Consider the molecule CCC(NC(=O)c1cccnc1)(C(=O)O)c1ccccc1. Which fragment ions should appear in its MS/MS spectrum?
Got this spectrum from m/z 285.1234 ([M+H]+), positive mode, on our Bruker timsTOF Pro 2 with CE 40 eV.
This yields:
over 30% at m/z 123.0561.
5 to 30% at m/z 78.0342, 80.0499, 106.0297, 108.0454, 134.0606, 136.0761, 210.0792.
Ion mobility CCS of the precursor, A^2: 173.0
